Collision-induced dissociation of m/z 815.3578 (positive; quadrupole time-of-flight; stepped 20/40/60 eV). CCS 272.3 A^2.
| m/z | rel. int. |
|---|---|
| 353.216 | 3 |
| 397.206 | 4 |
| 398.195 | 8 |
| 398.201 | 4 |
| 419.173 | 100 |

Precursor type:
[2M+Na]+
What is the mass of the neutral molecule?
396.1831
What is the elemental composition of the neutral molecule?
C18H28N4O4S
